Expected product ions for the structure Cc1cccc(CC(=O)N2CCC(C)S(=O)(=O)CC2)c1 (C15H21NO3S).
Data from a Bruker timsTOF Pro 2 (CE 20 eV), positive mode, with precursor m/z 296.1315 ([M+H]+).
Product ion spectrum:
105.0701 / 100 C8H9+
164.0745 / 88 C6H14NO2S+
166.0696 / 5
268.1364 / 6 C14H22NO2S+
296.1321 / 35 C15H22NO3S+
CCS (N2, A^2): 164.0
